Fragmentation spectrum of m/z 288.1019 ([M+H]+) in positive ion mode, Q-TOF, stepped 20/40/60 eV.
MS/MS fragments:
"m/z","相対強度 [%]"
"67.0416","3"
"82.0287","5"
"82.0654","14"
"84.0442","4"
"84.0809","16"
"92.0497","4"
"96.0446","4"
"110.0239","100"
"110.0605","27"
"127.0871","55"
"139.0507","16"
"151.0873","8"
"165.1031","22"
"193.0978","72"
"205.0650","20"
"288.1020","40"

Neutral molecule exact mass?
287.0940
Formula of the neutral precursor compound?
C11H17N3O4S
Assigned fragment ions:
193.0978 C10H13N2O2+, 165.1031 C9H13N2O+, 127.0871 C6H11N2O+, 110.0605 C6H8NO+, 110.0239 C5H4NO2+
Please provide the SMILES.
S(C)(=O)(=O)NC1CCCN(C(=O)c2cc(C)on2)C1
